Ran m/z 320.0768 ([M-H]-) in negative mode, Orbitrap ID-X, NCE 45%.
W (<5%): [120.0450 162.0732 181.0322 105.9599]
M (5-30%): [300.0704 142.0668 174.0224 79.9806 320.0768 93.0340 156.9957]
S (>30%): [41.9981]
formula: C13H17F2NO4S
neutral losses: FH (hydrogen fluoride) to 300.0704
diagnostic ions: 41.9981 = cyanate
smiles: Cc1cc(S(=O)(=O)NC(=O)C2CCCC(F)(F)C2)c(C)o1
